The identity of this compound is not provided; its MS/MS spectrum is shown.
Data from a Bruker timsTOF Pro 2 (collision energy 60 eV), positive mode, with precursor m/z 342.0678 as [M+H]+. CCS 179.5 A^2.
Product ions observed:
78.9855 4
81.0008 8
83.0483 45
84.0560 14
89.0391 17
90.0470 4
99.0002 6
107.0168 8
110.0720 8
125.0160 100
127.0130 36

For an [M+H]+ ion, the uncharged species has mass 342.0678 - 1.0073 = 341.0605 Da.
104 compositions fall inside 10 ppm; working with C14H16ClN3O3S (+1.3 ppm; RDBE 8).
Assigned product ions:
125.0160 C7H6Cl+, loss of C7H11N3O3S; chlorobenzyl
107.0168 C3H7O2S+, loss of C11H10ClN3O
89.0391 C7H5+, loss of C7H12ClN3O3S
84.0560 C3H6N3+, loss of C11H11ClO3S
81.0008 CH5O2S+, loss of C13H12ClN3O
For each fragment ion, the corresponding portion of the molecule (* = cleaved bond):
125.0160 *Cc1cccc(Cl)c1
107.0168 *CCS(C)(=O)=O
89.0391 *Cc1cccc(*)c1
84.0560 *Nc1ccn(*)n1
Identified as CS(=O)(=O)CCn1ccc(NC(=O)Cc2cccc(Cl)c2)n1 (molecular formula C14H16ClN3O3S).
